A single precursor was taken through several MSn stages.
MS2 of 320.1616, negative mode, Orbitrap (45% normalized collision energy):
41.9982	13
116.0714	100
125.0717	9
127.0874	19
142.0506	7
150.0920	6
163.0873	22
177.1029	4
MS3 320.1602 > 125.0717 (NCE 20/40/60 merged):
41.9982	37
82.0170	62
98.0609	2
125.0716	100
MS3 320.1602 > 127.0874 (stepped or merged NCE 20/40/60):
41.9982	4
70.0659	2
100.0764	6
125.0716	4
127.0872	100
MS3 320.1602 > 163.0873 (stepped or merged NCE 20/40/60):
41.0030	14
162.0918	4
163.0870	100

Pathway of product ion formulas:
C16H22N3O4- -(C7H11NO3)-> C9H11N2O-
1. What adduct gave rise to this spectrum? [M-H]-
2. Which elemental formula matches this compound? C16H23N3O4
3. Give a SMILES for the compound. O=C(O)C(NC(=O)Cn1nc2c(cc1=O)CCCCC2)C(C)C
